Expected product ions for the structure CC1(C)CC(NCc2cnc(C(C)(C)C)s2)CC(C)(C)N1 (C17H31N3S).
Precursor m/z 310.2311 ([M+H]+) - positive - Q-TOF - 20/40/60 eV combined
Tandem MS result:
m/z & Intensität (%) \\
77.039 & 2 \\
91.055 & 3 \\
93.070 & 2 \\
96.082 & 8 \\
97.011 & 3 \\
106.066 & 2 \\
120.081 & 19 \\
137.043 & 28 \\
139.046 & 6 \\
140.144 & 49 \\
142.069 & 2 \\
154.069 & 78 \\
197.112 & 17 \\
310.232 & 100 \\
